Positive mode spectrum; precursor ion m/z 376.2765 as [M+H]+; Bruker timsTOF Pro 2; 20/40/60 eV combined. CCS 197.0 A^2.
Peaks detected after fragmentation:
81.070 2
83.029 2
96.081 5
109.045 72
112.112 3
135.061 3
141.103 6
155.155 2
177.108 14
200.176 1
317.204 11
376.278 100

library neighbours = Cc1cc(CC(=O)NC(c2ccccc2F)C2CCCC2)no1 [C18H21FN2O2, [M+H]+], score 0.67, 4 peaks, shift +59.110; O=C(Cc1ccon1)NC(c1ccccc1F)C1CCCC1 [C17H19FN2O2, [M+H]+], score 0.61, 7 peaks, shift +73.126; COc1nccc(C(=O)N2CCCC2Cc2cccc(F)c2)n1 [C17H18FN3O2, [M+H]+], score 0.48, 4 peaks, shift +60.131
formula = C22H34FN3O
diagnostic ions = 109.045 = fluorobenzyl
groups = amide; secondary amine; tertiary amine; benzene ring; piperidine; aryl fluoride
smiles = CC(C)NC1CCN(CC(=O)NC(c2ccc(F)cc2)C2CCCC2)CC1
name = N-[cyclopentyl(4-fluorophenyl)methyl]-2-{4-[(propan-2-yl)amino]piperidin-1-yl}acetamide
